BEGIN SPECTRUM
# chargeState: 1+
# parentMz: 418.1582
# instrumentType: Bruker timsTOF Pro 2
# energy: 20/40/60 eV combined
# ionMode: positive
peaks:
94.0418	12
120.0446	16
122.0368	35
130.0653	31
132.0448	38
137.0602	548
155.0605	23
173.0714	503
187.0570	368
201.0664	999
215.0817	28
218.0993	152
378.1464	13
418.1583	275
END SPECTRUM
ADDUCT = [M+H]+
FORMULA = C21H21F2N3O4
SMILES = COc1cc(CN(C)C(=O)CCc2nc3ccccc3c(=O)[nH]2)ccc1OC(F)F
